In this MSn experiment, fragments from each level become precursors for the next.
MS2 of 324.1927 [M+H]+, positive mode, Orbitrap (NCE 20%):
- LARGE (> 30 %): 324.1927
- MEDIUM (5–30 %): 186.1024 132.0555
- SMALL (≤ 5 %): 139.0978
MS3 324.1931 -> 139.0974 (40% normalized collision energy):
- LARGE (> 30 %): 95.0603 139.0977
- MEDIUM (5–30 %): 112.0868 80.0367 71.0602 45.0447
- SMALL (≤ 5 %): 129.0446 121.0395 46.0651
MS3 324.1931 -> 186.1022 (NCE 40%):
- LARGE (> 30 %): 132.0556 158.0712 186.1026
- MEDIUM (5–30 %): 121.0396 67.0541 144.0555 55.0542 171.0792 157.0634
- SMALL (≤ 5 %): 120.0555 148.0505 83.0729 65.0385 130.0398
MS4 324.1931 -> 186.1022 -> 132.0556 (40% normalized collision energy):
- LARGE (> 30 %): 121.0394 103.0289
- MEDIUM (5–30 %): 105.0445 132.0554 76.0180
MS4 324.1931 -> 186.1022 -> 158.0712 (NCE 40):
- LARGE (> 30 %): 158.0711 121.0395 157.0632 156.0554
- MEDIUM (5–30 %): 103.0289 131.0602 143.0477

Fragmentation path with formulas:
C17H22N7+ -(C11H11N3)-> C6H11N4+
C17H22N7+ -(C6H10N4)-> C11H12N3+ -(C4H6)-> C7H6N3+
C17H22N7+ -(C6H10N4)-> C11H12N3+ -(C2H4)-> C9H8N3+
{"formula": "C17H21N7", "smiles": "CN(C)c1cc(NC2CCN(c3cc(C#N)ccn3)CC2)ncn1", "name": "2-(4-{[6-(dimethylamino)pyrimidin-4-yl]amino}piperidin-1-yl)pyridine-4-carbonitrile"}
